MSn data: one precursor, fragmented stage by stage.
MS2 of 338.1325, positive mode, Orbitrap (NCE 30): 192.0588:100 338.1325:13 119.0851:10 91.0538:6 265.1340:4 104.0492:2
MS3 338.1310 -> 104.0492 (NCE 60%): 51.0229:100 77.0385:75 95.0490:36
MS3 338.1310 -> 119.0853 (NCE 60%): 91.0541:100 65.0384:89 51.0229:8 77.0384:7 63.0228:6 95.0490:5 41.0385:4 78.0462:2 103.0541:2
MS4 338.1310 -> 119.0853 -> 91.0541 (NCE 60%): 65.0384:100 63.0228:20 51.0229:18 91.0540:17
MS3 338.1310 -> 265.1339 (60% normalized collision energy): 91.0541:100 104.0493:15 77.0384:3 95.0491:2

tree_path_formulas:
C19H20N3OS+ -(C10H9N3OS)-> C9H11+ -(C2H4)-> C7H7+
1. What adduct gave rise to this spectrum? [M+H]+
2. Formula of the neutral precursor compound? C19H19N3OS
3. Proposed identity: N-methyl-2-phenyl-N-(5-phenyl-1,3,4-thiadiazol-2-yl)butanamide
4. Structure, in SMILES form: CCC(C(=O)N(C)c1nnc(-c2ccccc2)s1)c1ccccc1
